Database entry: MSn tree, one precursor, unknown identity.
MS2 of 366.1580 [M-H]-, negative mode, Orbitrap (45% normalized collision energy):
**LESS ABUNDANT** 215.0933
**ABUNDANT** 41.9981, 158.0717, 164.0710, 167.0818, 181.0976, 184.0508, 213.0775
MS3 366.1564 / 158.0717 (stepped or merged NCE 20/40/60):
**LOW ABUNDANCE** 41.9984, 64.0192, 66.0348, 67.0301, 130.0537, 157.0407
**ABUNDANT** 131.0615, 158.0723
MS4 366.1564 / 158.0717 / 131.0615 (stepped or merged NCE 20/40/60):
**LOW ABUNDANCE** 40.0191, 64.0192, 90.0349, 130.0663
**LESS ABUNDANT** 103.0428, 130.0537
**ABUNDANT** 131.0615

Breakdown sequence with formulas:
C19H20N5O3-, minus C10H12N2O3 gives C9H8N3-, minus CHN gives C8H7N2-
Question: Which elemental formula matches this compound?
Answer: C19H21N5O3
Question: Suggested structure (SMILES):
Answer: O=C(CN1C(=O)NC2(CCCCC2)C1=O)Nc1cccc(-c2cn[nH]c2)c1
